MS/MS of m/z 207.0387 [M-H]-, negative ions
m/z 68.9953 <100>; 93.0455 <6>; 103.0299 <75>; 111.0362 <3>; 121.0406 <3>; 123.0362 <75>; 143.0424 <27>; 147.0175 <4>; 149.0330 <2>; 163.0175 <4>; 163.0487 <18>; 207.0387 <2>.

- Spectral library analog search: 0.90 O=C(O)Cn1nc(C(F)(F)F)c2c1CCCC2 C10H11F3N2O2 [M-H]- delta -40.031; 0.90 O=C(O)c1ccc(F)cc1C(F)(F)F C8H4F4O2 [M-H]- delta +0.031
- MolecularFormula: C7H7F3N2O2
- Functional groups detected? carboxylic acid; pyrazole; trifluoromethyl
- Any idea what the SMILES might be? Cc1cn(CC(=O)O)nc1C(F)(F)F
- Instrument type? Orbitrap ID-X
- Which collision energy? NCE 30
